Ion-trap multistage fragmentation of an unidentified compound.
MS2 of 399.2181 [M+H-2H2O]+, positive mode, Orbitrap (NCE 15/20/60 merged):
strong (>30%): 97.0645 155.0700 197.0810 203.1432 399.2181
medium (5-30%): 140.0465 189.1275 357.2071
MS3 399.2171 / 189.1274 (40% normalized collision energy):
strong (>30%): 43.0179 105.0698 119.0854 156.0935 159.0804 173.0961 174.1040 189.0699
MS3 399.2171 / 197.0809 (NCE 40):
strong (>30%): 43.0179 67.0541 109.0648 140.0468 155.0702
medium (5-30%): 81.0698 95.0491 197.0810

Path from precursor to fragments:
C24H31O5+, minus C11H14O4 gives C13H17O+
C24H31O5+, minus C14H18O gives C10H13O4+
{"formula": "C24H34O7", "class": "Fatty alcohols", "smiles": "COc1c(C)c(C(C)(O)C(O)C(C)=CC(C)=CC2(C)OC(C)C3(C)OC23)oc(=O)c1C", "name": "Verrucosidinol", "reported_from": "Penicillium aurantiogriseum"}
